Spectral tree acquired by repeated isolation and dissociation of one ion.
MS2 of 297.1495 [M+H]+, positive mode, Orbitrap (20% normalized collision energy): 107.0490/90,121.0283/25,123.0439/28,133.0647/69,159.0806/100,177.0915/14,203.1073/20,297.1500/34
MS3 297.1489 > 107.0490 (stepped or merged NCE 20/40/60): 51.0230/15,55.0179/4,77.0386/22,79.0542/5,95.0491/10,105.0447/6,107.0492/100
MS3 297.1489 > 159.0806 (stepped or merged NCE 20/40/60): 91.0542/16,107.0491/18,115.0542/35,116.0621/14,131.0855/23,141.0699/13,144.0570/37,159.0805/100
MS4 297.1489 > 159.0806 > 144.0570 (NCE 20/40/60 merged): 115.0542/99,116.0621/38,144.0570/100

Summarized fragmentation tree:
C19H21O3+ -(C12H14O2)-> C7H7O+
C19H21O3+ -(C8H10O2)-> C11H11O+ -(CH3)-> C10H8O+
Suggest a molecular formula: C19H20O3. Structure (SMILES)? O=C(C=Cc1ccc(O)cc1)CCCCc1ccc(O)cc1.
